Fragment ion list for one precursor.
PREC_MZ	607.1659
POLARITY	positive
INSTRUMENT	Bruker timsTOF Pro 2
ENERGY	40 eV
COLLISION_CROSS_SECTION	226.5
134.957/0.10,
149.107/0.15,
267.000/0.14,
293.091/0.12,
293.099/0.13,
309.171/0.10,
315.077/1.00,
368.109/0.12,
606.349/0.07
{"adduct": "[2M+Na]+", "formula": "C14H16N2O3S", "groups": "ester, thiophene, pyrimidine", "smiles": "Cc1c(C(=O)OC(C)C)sc2nc3n(c(=O)c12)CCC3", "name": "propan-2-yl 4-methyl-2-oxo-6-thia-1,8-diazatricyclo[7.3.0.0,3,7]dodeca-3(7),4,8-triene-5-carboxylate"}
